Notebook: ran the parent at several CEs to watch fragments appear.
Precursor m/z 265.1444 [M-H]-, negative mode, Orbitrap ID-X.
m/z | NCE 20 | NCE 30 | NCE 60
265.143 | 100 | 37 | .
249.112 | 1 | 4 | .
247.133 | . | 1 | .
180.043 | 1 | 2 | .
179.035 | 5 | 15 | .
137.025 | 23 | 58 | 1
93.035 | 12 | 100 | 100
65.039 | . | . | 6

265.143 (C15H21O4-) rules the low-energy spectrum, and 93.035 (C6H5O-) rules the high-energy one.
1. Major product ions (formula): 179.035 C9H7O4-, 137.025 C7H5O3-, 93.035 C6H5O-
2. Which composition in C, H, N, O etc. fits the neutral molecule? C15H22O4
3. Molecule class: Prenol lipids / Sesquiterpenoids
4. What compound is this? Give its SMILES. CC(C)CCCC(C)(O)c1ccc(C(=O)O)cc1O
5. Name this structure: S-Sydonic acid
6. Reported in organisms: Aspergillus sydowii, Penicillium expansum, Penicillium aculeatum
